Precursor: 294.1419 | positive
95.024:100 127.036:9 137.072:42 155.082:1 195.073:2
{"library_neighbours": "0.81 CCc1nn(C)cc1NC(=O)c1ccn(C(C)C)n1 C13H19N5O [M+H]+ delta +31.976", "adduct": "[M+H]+", "formula": "C15H17F2N3O", "rdbe": "8", "smiles": "CC(C)n1cnc(C(=O)N(C)Cc2cc(F)cc(F)c2)c1", "instrument": "Bruker timsTOF Pro 2", "collision_energy": "40 eV", "ccs": "168.7"}
